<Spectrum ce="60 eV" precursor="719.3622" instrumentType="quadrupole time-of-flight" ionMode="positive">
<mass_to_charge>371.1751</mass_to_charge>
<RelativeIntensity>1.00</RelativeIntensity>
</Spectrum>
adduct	[2M+Na]+
neutral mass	348.1849
formula	C19H25FN2O3
precursor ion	C38H50F2N4NaO6+
